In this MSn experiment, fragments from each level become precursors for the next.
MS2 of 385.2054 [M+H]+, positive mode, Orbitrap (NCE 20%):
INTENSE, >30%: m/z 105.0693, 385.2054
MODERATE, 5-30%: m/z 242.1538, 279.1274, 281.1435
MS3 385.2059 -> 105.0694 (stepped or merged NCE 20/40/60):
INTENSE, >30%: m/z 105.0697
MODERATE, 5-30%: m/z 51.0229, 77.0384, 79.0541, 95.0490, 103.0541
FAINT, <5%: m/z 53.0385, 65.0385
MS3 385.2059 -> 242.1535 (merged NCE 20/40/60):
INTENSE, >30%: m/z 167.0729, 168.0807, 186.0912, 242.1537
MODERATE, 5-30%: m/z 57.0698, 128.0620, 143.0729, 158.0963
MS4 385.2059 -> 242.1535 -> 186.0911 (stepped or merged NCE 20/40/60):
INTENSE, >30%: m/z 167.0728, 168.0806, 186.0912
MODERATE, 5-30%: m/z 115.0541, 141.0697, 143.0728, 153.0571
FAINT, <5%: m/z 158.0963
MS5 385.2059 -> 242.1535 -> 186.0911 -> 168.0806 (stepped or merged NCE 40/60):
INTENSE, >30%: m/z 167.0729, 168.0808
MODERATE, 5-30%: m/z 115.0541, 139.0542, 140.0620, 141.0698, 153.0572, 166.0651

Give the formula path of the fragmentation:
C21H29N4OS+ -(C13H20N4OS)-> C8H9+
- Determine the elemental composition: C21H28N4OS
- Proposed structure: Cc1ccc(CN(Cc2cc(=O)n3nc(C(C)C)sc3n2)CC(C)C)cc1
